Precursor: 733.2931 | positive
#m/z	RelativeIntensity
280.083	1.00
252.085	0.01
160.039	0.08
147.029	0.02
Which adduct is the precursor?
[2M+H]+
Mass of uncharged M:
366.1440
Which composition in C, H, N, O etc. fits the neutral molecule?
C18H18N6O3
Peak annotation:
280.083 C14H10N5O2+; 160.039 C9H6NO2+
What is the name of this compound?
N-[4-methyl-3-(morpholine-4-carbonyl)phenyl]-[1,2,4]triazolo[1,5-a]pyrimidine-2-carboxamide
What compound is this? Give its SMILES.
Cc1ccc(NC(=O)c2nc3ncccn3n2)cc1C(=O)N1CCOCC1
Instrument:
Bruker timsTOF Pro 2
CE:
60 eV
Collision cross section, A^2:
264.3
